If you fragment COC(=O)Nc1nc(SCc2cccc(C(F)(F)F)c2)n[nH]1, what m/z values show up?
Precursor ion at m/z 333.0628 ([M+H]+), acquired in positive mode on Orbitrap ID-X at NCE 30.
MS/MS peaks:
# M/Z,Relative,assignment
130.0303,0.392,
141.0507,0.026,C8H7F2+
159.0411,1.000,C8H6F3+
173.0569,0.092,
249.0598,0.053,
269.0662,0.117,C11H11F2N4S+
313.0563,0.149,C12H11F2N4O2S+
333.0623,0.096,C12H12F3N4O2S+
